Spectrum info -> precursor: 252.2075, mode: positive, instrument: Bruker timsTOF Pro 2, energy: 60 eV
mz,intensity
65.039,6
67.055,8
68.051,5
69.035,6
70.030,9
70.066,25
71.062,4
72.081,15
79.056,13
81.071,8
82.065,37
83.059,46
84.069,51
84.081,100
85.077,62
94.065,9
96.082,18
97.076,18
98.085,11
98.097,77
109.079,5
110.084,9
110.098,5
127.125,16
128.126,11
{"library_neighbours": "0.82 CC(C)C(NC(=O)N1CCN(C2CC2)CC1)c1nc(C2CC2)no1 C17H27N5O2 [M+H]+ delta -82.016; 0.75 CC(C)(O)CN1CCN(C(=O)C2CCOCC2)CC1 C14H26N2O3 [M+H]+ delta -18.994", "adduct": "[M+H]+", "candidate_formulas": "C14H25N3O (+1.8 ppm), C11H26FN3O2 (-2.7 ppm), C7H22FN9 (+8.0 ppm)", "formula": "C14H25N3O", "fragments": "98.097 C6H12N+, 85.077 C4H9N2+, 84.081 C5H10N+, 84.069 C4H8N2+, 82.065 C5H8N+", "smiles": "CCC1(CNC(=O)N2CCN(C3CC3)CC2)CC1", "name": "4-cyclopropyl-N-[(1-ethylcyclopropyl)methyl]piperazine-1-carboxamide"}
